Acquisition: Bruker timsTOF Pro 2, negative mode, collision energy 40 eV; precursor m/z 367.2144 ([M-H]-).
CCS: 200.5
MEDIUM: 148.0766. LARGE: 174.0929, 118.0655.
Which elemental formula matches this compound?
C21H28N4O2
Molecular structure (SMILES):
CCC(=O)Nc1ccc(C(C)NC(=O)N2CCC(n3cccc3)CC2)cc1
